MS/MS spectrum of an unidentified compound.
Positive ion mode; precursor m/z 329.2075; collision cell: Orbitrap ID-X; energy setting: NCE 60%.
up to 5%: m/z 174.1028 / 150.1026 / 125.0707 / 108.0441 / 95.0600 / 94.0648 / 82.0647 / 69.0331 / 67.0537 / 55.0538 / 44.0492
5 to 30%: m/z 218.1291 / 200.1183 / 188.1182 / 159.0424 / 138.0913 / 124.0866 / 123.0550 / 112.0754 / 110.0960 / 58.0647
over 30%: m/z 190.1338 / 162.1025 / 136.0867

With [M+H]+ as the ion type, we get M = 329.2075 - 1.0073 = 328.2002.
Considering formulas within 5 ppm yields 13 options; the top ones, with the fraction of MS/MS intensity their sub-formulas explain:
C16H28N2O5 +1.2 ppm, 35%
C17H24N6O -2.9 ppm, 100%
C19H27F3O -3.6 ppm, 19%
C9H26ClFN10 -3.7 ppm, 27%
C10H29N6O4P +4.4 ppm, 26%
Only C17H24N6O explains m/z 136.0867, assigning it to C7H10N3+; C16H28N2O5 does not.
With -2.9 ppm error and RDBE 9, C17H24N6O fits the fragments better than the alternatives.
Assign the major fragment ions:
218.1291 C12H16N3O+, loss of C5H9N3
200.1183 C12H14N3+, loss of C5H11N3O
190.1338 C11H16N3+, loss of C6H9N3O
188.1182 C11H14N3+, loss of C6H11N3O
162.1025 C9H12N3+, loss of C8H13N3O
136.0867 C7H10N3+, loss of C10H15N3O
58.0647 C3H8N+, loss of C14H17N5O
Observed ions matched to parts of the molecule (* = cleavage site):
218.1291 *C(=O)C1CCN(c2nc(C)cc(C)n2)CC1
190.1338 *C1CCN(c2nc(C)cc(C)n2)CC1
188.1182 *C1CCN(c2nc(C)cc(C)n2)CC1
The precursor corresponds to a C17H24N6O species with structure Cc1cc(C)nc(N2CCC(C(=O)NCCn3cccn3)CC2)n1.
